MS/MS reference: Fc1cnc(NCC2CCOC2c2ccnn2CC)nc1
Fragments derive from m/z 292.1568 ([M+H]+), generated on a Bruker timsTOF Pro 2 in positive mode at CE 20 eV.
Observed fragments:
strong (>30%): 167.118
medium (5-30%): 126.047 179.118
weak (<5%): 180.046
CCS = 164.3
